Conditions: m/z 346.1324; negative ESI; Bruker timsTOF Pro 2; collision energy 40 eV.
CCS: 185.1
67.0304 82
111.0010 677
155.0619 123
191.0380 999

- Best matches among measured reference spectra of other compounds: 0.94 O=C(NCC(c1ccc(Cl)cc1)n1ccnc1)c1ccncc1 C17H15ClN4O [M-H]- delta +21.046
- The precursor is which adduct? [M-H]-
- Candidate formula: C18H22ClN3O2
- Which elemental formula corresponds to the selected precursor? C18H21ClN3O2-
- how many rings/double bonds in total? 9
- Structure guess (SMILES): O=C(CCC1CCOC1)NCC(c1ccc(Cl)cc1)n1ccnc1
